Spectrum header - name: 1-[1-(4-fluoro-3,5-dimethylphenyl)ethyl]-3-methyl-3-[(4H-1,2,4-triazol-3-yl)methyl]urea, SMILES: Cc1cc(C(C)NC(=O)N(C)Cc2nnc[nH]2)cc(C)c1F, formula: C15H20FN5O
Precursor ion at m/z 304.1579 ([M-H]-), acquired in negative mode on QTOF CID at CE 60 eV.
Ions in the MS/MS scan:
above 30% of base peak: 111.067 [C4H7N4-], 81.033
5-30%: 68.025 [C2H2N3-]
